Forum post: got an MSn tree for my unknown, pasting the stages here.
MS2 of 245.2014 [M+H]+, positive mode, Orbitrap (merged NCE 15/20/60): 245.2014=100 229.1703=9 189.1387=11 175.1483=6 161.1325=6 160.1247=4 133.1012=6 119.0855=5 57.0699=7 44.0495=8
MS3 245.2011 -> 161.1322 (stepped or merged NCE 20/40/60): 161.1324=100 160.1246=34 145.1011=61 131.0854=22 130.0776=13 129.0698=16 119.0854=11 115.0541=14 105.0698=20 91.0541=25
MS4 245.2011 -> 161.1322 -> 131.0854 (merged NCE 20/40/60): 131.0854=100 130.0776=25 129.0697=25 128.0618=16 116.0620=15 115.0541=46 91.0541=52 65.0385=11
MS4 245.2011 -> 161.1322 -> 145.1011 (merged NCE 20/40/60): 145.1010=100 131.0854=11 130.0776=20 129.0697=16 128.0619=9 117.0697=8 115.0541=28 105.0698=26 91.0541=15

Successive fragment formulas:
C16H25N2+ -(C4H8N2)-> C12H17+ -(C2H6)-> C10H11+
C16H25N2+ -(C4H8N2)-> C12H17+ -(CH4)-> C11H13+
- Give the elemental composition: C16H24N2
- SMILES: Cc1cc(C(C)(C)C)cc(C)c1CC1=NCCN1
- Name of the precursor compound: xylometazoline
